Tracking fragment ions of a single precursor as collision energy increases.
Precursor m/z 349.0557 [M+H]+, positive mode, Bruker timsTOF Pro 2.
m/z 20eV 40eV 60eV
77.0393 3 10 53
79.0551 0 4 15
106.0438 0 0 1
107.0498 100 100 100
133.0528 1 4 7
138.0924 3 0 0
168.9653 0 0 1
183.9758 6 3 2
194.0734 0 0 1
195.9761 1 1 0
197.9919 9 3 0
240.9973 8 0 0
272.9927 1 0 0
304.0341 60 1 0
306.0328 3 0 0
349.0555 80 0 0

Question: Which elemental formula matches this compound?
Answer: C16H17BrN2O2
Question: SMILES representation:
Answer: CN(Cc1cccc(O)c1)C(C(N)=O)c1cccc(Br)c1
Question: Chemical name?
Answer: 2-(3-bromophenyl)-2-{[(3-hydroxyphenyl)methyl](methyl)amino}acetamide
